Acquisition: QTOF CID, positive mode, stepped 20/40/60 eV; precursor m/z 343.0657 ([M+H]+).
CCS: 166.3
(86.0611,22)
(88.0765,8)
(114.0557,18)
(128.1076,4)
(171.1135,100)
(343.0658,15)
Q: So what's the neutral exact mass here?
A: 342.0579
Q: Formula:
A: C14H19BrN2O3
Q: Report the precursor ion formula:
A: C14H20BrN2O3+
Q: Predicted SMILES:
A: CC(CNC(=O)N1CCCCO1)Oc1ccccc1Br
